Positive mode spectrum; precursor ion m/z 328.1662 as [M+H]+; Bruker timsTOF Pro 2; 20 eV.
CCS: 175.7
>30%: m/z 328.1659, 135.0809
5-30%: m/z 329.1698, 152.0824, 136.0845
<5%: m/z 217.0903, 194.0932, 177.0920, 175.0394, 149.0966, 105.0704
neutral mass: 327.1583
formula: C18H21N3O3
precursor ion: C18H22N3O3+
fragments: 152.0824 C7H10N3O+, 135.0809 C9H11O+
groups: methoxy, benzene ring
smiles: c1(-c2noc(CC(C)c3ccccc3OC)n2)coc(CCC)n1
